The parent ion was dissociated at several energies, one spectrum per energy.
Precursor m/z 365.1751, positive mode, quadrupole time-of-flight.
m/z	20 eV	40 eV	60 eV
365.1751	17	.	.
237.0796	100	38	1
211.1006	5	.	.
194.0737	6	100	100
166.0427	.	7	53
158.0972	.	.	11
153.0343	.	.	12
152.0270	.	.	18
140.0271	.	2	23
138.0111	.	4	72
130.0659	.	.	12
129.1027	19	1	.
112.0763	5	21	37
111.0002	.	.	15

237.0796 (C12H14ClN2O+) dominates at low energy and 194.0737 (C11H13ClN+) at high energy.
Adduct	[M+H]+
Formula	C18H25ClN4O2
Smiles	O=C(NCCNC(=O)C1CC1)NC1CCCN(c2ccccc2Cl)C1
